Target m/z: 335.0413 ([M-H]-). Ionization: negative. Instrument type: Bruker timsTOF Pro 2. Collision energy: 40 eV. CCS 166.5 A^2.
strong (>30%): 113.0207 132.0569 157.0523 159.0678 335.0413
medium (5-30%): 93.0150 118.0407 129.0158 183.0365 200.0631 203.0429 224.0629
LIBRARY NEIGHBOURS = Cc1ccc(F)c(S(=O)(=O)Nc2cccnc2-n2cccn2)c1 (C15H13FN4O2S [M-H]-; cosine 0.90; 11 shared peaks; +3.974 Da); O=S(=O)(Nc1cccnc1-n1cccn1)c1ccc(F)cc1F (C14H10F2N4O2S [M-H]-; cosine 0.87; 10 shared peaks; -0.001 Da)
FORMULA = C14H10F2N4O2S
GROUPS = sulfonamide, benzene ring, pyridine, pyrazole, aryl fluoride
SMILES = O=S(=O)(Nc1cccnc1-n1cccn1)c1cc(F)ccc1F
NAME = 2,5-difluoro-N-[2-(1H-pyrazol-1-yl)pyridin-3-yl]benzene-1-sulfonamide
